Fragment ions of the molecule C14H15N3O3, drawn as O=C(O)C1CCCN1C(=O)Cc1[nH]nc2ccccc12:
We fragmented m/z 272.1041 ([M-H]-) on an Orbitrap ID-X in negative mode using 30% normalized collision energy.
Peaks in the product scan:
low abundance, below 5%: 147.0560, 254.0931
less abundant, 5-30%: 131.0610, 228.1138
abundant, above 30% of base peak: 114.0556, 157.0402
